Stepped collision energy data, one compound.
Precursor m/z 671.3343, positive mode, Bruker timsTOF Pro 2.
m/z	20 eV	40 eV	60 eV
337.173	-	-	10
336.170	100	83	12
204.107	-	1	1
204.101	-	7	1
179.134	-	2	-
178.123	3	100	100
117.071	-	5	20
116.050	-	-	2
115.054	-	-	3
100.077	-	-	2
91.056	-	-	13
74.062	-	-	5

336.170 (C20H22N3O2+) dominates at low energy and 178.123 (C11H16NO+) at high energy.
adduct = [2M+H]+
fragments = 336.170 C20H22N3O2+, 178.123 C11H16NO+, 117.071 C9H9+, 91.056 C7H7+
formula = C20H21N3O2
smiles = N#Cc1cccc(CNC(=O)N2CCOC(Cc3ccccc3)C2)c1
